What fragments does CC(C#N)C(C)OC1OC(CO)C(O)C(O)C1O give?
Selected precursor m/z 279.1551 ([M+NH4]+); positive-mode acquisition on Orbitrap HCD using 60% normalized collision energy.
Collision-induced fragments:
large (above 30% of base peak):
85.028 [C4H5O2+] / 69.033 [C4H5O+] / 97.028 [C5H5O2+]
medium (5-30%):
81.033 [C5H5O+] / 61.028 [C2H5O2+] / 57.034 [C3H5O+] / 43.018 [C2H3O+]
